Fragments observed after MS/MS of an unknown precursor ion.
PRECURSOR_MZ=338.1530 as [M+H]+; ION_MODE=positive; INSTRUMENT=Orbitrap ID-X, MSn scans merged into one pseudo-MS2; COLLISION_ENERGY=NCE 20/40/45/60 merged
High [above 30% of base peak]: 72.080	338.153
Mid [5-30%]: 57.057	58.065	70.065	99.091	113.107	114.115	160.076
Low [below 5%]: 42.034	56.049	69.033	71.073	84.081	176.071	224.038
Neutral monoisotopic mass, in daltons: 337.1460
Provide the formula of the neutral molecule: C16H23N3O3S
Q: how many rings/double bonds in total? 7
Compound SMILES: CCN1CCN(S(=O)(=O)c2ccc(N3CCCC3=O)cc2)CC1
